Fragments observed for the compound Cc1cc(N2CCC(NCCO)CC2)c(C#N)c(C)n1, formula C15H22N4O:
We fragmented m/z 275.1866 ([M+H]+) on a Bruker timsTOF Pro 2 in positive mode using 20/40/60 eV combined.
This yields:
HIGH (over 30%):
160.088 [C9H10N3+]; 214.135 [C13H16N3+]
MID (5 to 30%):
77.039; 104.050 [C7H6N+]; 131.061 [C8H7N2+]; 186.103 [C11H12N3+]; 275.187 [C15H23N4O+]
LOW (up to 5%):
133.077 [C8H9N2+]; 170.074 [C10H8N3+]; 171.082; 172.087 [C10H10N3+]
Ion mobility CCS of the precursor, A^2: 167.5
